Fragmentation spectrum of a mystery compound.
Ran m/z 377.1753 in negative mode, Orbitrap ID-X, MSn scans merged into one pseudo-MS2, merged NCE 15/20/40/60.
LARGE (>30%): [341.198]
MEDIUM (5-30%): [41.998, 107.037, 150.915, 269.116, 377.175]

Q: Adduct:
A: [M+Cl]-
Q: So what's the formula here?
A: C19H26N4O2
Q: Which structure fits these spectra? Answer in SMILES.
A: CN(C)CCOc1ccc(NC(=O)c2n[nH]c3c2CCCCC3)cc1
